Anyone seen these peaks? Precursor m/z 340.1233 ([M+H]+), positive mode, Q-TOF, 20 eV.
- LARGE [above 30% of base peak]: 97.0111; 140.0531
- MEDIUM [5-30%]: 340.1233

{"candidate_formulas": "C14H24ClFNO3P (-1.8 ppm), C17H17N5OS (+1.9 ppm), C16H19ClFN3O2 (+3.1 ppm); 63 CHNOPSFCl formulas within 10 ppm", "formula": "C17H17N5OS", "fragments": "140.0531 C7H10NS+, 97.0111 C5H5S+", "smiles": "c1(=O)c2ccccc2n2c(CN(C)Cc3ccsc3)nnc2n1C"}
